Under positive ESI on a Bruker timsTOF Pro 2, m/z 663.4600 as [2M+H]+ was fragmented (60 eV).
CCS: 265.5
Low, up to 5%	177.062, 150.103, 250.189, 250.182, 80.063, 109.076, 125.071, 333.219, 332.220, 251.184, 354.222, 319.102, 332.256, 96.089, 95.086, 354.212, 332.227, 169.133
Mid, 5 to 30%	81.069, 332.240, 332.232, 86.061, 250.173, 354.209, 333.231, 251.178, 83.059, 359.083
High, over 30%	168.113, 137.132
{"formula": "C19H29N3O2", "name": "4-(decahydronaphthalene-2-carbonyl)-2-(1-methyl-1H-pyrazol-4-yl)morpholine", "smiles": "Cn1cc(C2CN(C(=O)C3CCC4CCCCC4C3)CCO2)cn1"}
